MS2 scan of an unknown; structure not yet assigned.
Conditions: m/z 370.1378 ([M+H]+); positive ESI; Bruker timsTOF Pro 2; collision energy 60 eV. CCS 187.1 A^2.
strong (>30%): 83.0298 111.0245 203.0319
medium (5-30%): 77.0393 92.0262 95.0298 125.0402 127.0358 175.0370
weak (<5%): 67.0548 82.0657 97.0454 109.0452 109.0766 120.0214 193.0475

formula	C17H18F3N3O3
name	N-[1-(5-methyl-1,2,4-oxadiazol-3-yl)cyclopentyl]-4-(2,2,2-trifluoroethoxy)benzamide
smiles	Cc1nc(C2(NC(=O)c3ccc(OCC(F)(F)F)cc3)CCCC2)no1
